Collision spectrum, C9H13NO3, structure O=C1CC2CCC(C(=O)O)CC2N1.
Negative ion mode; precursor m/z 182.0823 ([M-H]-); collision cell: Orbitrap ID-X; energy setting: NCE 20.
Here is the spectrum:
58.0295(4%)|138.0922(22%)|182.0819(100%)
